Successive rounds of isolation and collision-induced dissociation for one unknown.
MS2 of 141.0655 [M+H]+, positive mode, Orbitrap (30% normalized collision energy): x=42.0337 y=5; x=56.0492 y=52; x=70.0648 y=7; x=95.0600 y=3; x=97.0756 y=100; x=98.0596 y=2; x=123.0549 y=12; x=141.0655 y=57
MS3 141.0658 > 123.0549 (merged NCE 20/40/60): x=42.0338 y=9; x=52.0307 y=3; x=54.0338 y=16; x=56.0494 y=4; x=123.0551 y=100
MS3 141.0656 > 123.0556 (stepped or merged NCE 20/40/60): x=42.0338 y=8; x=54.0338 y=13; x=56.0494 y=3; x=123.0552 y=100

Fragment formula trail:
C6H9N2O2+ -(H2O)-> C6H7N2O+
C6H9N2O2+ -(H2O)-> C6H7N2O+
Question: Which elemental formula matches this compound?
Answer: C6H8N2O2
Question: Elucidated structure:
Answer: Cc1c(C(=O)O)cnn1C
Question: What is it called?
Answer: 1,5-Dimethyl-1H-pyrazole-4-carboxylic acid
